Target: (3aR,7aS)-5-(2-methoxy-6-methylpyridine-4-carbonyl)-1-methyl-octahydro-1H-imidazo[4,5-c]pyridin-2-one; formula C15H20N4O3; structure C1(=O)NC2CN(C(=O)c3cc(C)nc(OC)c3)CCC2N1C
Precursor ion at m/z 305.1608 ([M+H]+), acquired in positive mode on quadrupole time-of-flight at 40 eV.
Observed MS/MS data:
- 81.0339=58 C5H5O+
- 108.0450=34 C6H6NO+
- 122.0604=665 C7H8NO+
- 124.0743=37 C7H10NO+
- 125.0721=22 C6H9N2O+
- 136.0397=99 C7H6NO2+
- 150.0553=1000 C8H8NO2+
- 305.1612=97 C15H21N4O3+
